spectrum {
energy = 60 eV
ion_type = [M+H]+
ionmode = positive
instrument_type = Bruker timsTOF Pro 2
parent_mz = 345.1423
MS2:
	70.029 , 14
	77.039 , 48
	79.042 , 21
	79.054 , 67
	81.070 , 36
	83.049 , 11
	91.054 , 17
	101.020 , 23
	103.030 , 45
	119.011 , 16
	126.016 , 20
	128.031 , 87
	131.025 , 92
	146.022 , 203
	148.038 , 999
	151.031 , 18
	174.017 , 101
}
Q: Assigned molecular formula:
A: C16H19F3N2O3
Q: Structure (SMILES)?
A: O=C(c1ccncc1C(F)(F)F)N1CCOCC2(CCOCC2)C1
